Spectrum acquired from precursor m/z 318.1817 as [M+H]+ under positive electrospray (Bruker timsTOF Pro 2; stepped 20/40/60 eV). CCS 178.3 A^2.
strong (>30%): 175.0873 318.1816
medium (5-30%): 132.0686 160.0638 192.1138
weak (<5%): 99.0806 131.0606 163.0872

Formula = C17H23N3O3
Smiles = n1c(CNC(=O)C2CCCOC2C)n(C)c2ccc(OC)cc12
Name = N-[(5-methoxy-1-methyl-1H-1,3-benzodiazol-2-yl)methyl]-2-methyloxane-3-carboxamide
